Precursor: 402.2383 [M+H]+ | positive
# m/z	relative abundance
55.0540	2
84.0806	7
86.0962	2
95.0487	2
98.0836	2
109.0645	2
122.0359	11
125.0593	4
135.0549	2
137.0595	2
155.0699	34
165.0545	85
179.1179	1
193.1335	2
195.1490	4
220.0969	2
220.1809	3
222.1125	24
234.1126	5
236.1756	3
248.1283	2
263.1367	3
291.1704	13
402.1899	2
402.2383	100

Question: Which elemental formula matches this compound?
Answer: C22H31N3O4
Question: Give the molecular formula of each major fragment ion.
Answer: 291.1704 C16H23N2O3+; 234.1126 C13H16NO3+; 222.1125 C12H16NO3+; 220.1809 C13H22N3+; 195.1490 C11H19N2O+; 165.0545 C9H9O3+; 125.0593 C7H9O2+; 84.0806 C5H10N+
Question: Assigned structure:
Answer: COc1cc(OC)cc(C(=O)N2CCCN(C3CCN(CC4CC4)C3=O)CC2)c1
Question: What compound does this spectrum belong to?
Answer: 1-(CYCLOPROPYLMETHYL)-3-[4-(3,5-DIMETHOXYBENZOYL)-1,4-DIAZEPAN-1-YL]PYRROLIDIN-2-ONE
Question: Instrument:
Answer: Orbitrap ID-X
Question: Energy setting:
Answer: NCE 20/45/60 merged
